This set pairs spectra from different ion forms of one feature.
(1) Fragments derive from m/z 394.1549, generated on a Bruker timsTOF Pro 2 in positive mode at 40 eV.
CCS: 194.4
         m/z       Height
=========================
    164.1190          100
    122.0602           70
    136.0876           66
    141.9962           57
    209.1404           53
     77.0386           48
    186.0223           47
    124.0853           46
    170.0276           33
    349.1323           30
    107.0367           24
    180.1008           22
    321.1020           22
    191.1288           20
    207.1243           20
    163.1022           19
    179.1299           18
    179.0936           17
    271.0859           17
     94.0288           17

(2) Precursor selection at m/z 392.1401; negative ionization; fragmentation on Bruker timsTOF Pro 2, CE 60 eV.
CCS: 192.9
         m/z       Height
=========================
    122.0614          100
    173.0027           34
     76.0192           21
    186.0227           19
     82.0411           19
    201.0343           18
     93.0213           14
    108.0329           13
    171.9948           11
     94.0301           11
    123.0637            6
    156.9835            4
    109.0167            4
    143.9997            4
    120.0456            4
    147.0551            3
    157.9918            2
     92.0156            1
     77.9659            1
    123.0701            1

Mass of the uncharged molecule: 393.1476 from 394.1549 as [M+H]+; 393.1474 from 392.1401 as [M-H]-.
{"formula": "C17H23N5O4S", "fragments": "from the [M+H]+ precursor, 209.1404 C10H17N4O+, 164.1190 C9H14N3+, 141.9962 C5H4NO2S+, 136.0876 C7H10N3+, 122.0602 C7H8NO+", "smiles": "CCOc1ccc(S(=O)(=O)NC2CCCN(c3ccnn3CC)C2=O)cn1"}
